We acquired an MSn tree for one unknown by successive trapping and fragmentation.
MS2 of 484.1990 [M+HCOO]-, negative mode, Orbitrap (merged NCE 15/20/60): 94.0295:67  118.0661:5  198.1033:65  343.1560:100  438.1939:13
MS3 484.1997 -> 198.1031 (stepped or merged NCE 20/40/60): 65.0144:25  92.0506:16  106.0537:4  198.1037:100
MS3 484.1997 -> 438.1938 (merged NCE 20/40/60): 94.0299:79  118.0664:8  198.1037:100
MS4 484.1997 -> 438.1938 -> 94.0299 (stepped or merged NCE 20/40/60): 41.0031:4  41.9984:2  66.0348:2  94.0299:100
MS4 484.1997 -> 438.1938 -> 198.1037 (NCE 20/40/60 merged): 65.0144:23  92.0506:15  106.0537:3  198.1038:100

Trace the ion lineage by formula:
C27H26N5O4- -(C15H14N2O4)-> C12H12N3-
C27H26N5O4- -(CH2O2)-> C26H24N5O2- -(C21H20N4O)-> C5H4NO-
C27H26N5O4- -(CH2O2)-> C26H24N5O2- -(C14H12N2O2)-> C12H12N3-
- Give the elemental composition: C26H25N5O2
- Top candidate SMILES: O=C(Nc1cc(C2CC2)nn1-c1ccccc1)NC(Cn1ccccc1=O)c1ccccc1
